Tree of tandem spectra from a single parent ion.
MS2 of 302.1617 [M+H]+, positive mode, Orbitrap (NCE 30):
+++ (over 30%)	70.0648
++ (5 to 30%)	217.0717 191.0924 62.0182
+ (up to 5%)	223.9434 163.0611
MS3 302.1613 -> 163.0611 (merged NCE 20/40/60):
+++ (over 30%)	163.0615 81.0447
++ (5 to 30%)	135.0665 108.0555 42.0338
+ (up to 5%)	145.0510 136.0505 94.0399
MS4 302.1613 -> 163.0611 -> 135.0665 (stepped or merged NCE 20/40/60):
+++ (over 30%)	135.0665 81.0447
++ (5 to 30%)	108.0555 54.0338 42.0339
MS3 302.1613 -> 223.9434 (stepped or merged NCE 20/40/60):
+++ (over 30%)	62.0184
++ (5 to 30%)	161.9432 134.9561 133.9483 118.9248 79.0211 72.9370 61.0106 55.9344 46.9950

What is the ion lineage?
C15H20N5O2+ -(C8H13NO)-> C7H7N4O+ -(CO)-> C6H7N4+
1. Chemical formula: C15H19N5O2
2. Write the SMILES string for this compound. N#Cc1nccnc1OC1CCN(C(=O)NC2CCCC2)C1
